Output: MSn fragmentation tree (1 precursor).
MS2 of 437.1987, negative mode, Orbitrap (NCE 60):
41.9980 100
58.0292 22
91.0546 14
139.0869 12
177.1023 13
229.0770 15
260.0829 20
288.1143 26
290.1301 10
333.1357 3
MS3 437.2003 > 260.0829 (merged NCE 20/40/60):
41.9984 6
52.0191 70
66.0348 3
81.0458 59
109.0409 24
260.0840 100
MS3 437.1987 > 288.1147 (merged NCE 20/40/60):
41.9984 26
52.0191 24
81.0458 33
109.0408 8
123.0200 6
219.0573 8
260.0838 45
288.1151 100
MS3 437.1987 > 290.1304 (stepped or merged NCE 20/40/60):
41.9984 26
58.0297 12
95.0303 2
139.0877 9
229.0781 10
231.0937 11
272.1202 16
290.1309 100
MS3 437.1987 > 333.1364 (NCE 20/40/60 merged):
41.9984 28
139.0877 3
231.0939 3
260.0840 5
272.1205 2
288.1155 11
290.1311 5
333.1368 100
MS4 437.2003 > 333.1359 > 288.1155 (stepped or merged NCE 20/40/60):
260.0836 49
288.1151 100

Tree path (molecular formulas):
C24H26FN4O3- -(C8H16FNO2)-> C16H10N3O-
C24H26FN4O3- -(C6H10FNO2)-> C18H16N3O-
C24H26FN4O3- -(C8H8)-> C16H18FN4O3-
Q: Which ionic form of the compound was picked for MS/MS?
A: [M-H]-
Q: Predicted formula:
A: C24H27FN4O3
Q: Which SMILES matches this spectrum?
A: O=C(CN1CCC2(CC1)NC(=O)N(Cc1ccc(F)cc1)C2=O)NCCc1ccccc1
